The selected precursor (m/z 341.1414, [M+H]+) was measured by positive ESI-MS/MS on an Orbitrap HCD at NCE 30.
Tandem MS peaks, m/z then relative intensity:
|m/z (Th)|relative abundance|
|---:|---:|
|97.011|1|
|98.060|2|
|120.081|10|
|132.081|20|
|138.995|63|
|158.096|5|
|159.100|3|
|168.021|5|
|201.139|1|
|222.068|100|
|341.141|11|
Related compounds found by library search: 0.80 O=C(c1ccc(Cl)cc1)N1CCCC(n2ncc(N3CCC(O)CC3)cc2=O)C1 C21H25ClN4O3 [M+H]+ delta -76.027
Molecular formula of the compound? C20H21ClN2O
Tentative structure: O=C(c1cccc(Cl)c1)N1CCC(N2CCc3ccccc32)CC1
Library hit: 1-[1-(3-CHLOROBENZOYL)PIPERIDIN-4-YL]-2,3-DIHYDRO-1H-INDOLE
